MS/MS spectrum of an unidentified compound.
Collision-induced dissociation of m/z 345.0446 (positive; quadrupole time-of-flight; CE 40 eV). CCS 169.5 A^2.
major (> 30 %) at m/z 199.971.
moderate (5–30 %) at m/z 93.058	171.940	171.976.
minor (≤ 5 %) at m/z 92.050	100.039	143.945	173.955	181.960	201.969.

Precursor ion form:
[M+H]+
Neutral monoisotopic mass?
344.0372
Which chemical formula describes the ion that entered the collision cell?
C13H18BrN2O4+
Main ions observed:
199.971 C7H7BrNO+, 171.940 C5H3BrNO+, 93.058 C6H7N+
m/z 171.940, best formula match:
C5H3BrNO+
Neutral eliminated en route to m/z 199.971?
C6H11NO3
Write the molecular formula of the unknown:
C13H17BrN2O4
Calculate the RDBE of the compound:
6
Contained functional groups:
carboxylic acid, amide, methoxy, pyrrolidine, aryl bromide
Suggested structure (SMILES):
C1CN(C(=O)c2cc(Br)cn2CC)CC1(OC)C(=O)O
Proper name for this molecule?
1-(4-bromo-1-ethyl-1H-pyrrole-2-carbonyl)-3-methoxypyrrolidine-3-carboxylic acid
